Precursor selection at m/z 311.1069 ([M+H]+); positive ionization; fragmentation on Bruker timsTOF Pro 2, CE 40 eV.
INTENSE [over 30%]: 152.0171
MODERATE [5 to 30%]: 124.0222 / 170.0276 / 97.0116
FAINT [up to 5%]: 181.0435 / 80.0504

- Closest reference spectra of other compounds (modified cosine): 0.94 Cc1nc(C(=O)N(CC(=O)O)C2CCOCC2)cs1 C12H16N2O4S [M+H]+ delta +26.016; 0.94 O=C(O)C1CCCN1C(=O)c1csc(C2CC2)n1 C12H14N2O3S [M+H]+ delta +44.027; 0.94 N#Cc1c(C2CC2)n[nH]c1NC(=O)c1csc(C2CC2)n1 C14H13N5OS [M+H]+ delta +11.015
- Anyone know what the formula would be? C14H18N2O4S
- Peak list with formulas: 181.0435 C8H9N2OS+, 152.0171 C7H6NOS+, 124.0222 C6H6NS+
- Groups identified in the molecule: carboxylic acid, amide, thiazole
- Structure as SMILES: O=C(O)CN(C(=O)c1csc(C2CC2)n1)C1CCOCC1
